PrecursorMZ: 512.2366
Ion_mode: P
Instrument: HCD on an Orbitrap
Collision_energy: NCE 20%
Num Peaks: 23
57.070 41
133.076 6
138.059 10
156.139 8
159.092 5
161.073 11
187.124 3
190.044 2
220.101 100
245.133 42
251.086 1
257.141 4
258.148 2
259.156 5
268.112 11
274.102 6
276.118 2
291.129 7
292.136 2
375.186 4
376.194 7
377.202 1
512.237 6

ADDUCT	[M+H]+
FORMULA	C23H37N5O4S2
SMILES	CCNCCS(=O)(=O)NCC1(c2ccccc2)SC(NC(=O)C(C)(C)C)=NN1C(=O)C(C)(C)C
NAME	Litronesib
